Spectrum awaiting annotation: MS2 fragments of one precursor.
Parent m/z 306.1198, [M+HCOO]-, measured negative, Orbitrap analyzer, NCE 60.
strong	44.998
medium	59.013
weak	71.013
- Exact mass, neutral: 261.1212
- What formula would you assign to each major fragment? 59.013 C2H3O2-, 44.998 CHO2-
- Note: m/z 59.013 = C2H3O2-
- Which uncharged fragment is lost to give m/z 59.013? C10H17NO6
- Which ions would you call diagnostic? 59.013 = acetate or sugar cross-ring ion
- Which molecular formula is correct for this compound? C11H19NO6
- Anyone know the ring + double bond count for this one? 3
- SMILES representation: C(C)(OC1OC(CO)C(O)C(O)C1O)C(C)C#N
